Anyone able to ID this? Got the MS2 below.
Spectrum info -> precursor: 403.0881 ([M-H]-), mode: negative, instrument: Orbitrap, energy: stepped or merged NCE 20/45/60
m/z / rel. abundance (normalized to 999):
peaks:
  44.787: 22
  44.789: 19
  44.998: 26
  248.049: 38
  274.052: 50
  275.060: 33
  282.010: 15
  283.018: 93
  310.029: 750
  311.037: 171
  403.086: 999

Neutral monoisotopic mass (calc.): 404.0953. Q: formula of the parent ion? C21H13ClFN6-. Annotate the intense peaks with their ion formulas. 310.029 C15H6ClFN5-, 283.018 C14H5ClFN4-, 274.052 C15H5FN5-. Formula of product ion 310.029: C15H6ClFN5-. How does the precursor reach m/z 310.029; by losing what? C6H7N. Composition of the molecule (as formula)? C21H14ClFN6. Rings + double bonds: 17. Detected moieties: aniline nitrogen; nitrile; benzene ring; pyridine; aryl fluoride; aryl chloride. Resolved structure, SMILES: N#Cc1cnc2cnc(NCc3cccnc3)cc2c1Nc1ccc(F)c(Cl)c1. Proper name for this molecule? Tpl2 Kinase Inhibitor.
